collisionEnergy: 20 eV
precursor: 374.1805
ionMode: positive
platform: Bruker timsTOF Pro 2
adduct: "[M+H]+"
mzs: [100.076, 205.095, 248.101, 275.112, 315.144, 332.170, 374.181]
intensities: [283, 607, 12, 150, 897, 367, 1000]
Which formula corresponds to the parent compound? C16H22F3N5O2
List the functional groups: amide; pyrazole; trifluoromethyl
Any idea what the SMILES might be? CC(=O)NC(C)(C)c1noc(C(C)c2c(C)nn(CC(F)(F)F)c2C)n1
